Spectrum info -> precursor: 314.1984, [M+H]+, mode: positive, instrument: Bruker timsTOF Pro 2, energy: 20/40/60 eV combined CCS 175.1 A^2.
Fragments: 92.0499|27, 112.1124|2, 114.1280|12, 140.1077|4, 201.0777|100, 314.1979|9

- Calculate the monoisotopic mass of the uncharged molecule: 313.1903
- Annotated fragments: 201.0777 C10H9N4O+, 114.1280 C7H16N+, 92.0499 C6H6N+
- What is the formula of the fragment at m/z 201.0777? C10H9N4O+
- Give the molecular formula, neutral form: C17H23N5O
- Compute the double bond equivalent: 9
- Give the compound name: N-{1-[(pyridin-2-yl)methyl]-1H-pyrazol-5-yl}azocane-1-carboxamide
- Translate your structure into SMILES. O=C(Nc1ccnn1Cc1ccccn1)N1CCCCCCC1
